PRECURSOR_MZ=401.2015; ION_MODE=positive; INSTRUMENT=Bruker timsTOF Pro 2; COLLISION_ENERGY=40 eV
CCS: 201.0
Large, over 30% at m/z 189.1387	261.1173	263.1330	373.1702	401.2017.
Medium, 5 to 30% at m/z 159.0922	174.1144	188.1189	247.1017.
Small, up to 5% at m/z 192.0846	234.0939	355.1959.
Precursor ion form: [M+H]+
Formula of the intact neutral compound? C21H28N4O2S
Anyone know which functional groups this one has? lactone, aniline nitrogen, thioether, benzene ring
Give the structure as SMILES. CCN(CC)c1ccc(-c2nnc(SCC3CC4(CCC4)C(=O)O3)n2C)cc1
